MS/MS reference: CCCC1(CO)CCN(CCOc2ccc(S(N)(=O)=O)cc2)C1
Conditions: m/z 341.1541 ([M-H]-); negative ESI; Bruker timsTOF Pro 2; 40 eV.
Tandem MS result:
|mz|norm. int.|
|:---|:---|
|77.9662|195|
|93.0349|106|
|107.0380|1000|
|170.9997|615|
|172.0074|785|
|341.1534|218|
CCS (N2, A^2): 179.1
